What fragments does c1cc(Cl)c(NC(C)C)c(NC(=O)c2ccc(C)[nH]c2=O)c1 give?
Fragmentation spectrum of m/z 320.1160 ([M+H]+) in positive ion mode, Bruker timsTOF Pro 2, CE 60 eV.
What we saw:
136.040	999 <C7H6NO2+>,
108.045	498 <C6H6NO+>,
80.049	388 <C5H6N+>,
196.087	90 <C12H10N3+>,
197.095	88,
225.090	67,
242.047	64 <C13H9ClN3+>,
207.079	64,
260.058	56 <C13H11ClN3O+>,
191.038	51 <C10H8ClN2+>,
215.037	49 <C12H8ClN2+>,
180.067	39 <C12H8N2+>,
217.041	35,
179.060	29 <C12H7N2+>,
190.030	28
Collision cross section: 170.4
